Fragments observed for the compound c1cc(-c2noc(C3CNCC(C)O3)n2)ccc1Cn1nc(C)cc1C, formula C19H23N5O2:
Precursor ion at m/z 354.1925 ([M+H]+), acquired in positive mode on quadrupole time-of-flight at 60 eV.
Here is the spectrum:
strong (>30%): 132.0457 131.0615 185.0720 116.0501
medium (5-30%): 117.0573 89.0392 118.0641 90.0476 77.0397 103.0546 130.0652 142.0667 106.0660 70.0660
weak (<5%): 104.0517 89.0438 99.0683 86.0608
